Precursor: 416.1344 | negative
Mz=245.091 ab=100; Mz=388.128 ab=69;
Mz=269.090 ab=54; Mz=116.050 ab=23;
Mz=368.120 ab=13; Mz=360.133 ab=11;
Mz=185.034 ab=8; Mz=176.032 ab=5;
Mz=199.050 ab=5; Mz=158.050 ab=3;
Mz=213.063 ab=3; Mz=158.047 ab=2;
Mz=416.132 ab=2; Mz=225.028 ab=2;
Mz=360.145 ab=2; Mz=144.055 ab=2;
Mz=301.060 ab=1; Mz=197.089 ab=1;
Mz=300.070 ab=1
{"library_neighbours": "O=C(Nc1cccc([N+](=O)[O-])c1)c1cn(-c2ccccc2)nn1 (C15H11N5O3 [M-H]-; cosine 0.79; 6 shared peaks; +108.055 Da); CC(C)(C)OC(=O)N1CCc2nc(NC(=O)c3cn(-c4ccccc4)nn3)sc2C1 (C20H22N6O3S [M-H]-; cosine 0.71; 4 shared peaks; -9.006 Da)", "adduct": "[M-H]-", "formula": "C20H18F3N5O2", "fragments": "245.091 C11H12F3N2O-; 185.034 C8H4F3N2-", "smiles": "O=C(Nc1cc(C(F)(F)F)ccc1N1CCOCC1)c1cn(-c2ccccc2)nn1", "instrument": "Bruker timsTOF Pro 2", "collision_energy": "20 eV", "ccs": "200.7"}
